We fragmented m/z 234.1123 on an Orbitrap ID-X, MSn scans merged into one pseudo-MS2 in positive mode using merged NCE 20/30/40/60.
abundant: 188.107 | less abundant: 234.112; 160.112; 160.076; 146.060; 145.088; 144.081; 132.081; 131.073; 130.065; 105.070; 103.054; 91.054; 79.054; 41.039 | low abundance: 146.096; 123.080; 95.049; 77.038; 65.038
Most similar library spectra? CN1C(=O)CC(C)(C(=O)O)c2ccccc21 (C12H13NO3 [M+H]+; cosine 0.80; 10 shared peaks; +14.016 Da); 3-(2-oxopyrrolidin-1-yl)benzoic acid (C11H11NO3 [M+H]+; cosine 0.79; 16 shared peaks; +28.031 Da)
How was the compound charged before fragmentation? [M+H]+
Formula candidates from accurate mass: C11H17F2NS (+0.2 ppm), C13H15NO3 (-0.7 ppm), C8H16ClN5O (+2.9 ppm), C7H16N5O2P (+3.7 ppm), C8H15F4NO2 (+4.9 ppm); 6 CHNOPSFCl formulas within 5 ppm
Formula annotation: C13H15NO3
Compound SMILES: Cc1ccc(N2CCC(C(=O)O)C2=O)cc1C
Title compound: 1-(3,4-dimethylphenyl)-2-oxopyrrolidine-3-carboxylic acid
